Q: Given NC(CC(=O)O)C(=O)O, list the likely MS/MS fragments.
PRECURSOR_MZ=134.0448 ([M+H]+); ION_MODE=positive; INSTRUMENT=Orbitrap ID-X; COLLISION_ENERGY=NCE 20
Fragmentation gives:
43.0178 7
46.0287 21
74.0234 100
88.0391 62
116.0341 5
134.0447 4
